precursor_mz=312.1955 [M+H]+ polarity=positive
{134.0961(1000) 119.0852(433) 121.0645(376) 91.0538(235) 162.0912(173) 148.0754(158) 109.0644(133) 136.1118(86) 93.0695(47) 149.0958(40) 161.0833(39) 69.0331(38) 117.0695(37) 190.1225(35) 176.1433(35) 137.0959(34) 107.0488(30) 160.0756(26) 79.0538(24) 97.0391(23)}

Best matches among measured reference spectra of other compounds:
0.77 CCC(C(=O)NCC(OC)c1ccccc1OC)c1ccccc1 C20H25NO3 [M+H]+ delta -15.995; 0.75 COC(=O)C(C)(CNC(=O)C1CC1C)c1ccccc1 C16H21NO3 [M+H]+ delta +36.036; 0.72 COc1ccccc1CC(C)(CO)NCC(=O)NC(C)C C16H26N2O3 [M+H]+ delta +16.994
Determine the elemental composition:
C20H25NO2
Deduce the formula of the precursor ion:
C20H26NO2+
Functional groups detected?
amide, benzene ring
What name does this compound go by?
2-(3-methylphenoxy)-N-(2,4,6-trimethylphenyl)butanamide
Tentative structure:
CCC(Oc1cccc(C)c1)C(=O)Nc1c(C)cc(C)cc1C
MS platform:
Orbitrap ID-X
Collision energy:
60% (normalized)
